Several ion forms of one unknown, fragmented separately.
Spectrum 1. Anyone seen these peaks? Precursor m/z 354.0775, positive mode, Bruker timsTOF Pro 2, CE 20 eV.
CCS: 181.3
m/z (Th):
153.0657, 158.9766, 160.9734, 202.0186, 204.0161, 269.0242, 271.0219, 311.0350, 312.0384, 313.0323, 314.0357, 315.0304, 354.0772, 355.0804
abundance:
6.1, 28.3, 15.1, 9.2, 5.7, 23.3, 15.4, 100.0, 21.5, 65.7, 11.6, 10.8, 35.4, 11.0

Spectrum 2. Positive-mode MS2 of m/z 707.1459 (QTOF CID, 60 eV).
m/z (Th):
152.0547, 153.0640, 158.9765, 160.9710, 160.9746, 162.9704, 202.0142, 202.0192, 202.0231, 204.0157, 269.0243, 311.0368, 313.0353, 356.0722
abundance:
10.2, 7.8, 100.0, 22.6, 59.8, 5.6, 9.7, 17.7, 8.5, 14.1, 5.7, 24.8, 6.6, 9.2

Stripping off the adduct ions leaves 353.0702 from 354.0775 as [M+H]+; 353.0693 from 707.1459 as [2M+H]+.
From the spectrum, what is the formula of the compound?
C16H17Cl2N3O2
Assign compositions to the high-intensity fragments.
from the [2M+H]+ precursor, 269.0243 C12H11Cl2N2O+, 158.9765 C7H5Cl2+
Elucidated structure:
CC(N)CC(=O)Nc1ccc(=O)n(Cc2ccc(Cl)c(Cl)c2)c1
